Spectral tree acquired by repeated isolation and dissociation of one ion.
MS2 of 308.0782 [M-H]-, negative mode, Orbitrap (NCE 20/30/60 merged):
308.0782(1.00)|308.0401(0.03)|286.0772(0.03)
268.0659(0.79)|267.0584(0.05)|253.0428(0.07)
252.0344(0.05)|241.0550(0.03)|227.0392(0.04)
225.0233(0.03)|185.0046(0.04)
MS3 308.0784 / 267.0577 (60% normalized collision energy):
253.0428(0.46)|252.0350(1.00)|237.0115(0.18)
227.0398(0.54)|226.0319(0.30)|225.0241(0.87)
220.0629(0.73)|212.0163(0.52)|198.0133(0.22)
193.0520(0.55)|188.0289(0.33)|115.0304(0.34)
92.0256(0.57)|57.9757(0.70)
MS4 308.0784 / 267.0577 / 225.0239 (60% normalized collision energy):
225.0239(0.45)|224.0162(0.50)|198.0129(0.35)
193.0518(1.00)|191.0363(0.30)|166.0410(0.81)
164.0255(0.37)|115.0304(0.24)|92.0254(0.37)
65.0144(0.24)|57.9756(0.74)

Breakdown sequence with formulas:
C13H12F2N5S-, minus F2H3 gives C13H9N5S-, minus C2H4N gives C11H5N4S-
What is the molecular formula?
C13H13F2N5S
What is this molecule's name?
5-(difluoromethyl)-N-{6-ethylthieno[2,3-d]pyrimidin-4-yl}-1-methyl-1H-pyrazol-4-amine
Resolved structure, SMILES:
CCc1cc2c(Nc3cnn(C)c3C(F)F)ncnc2s1
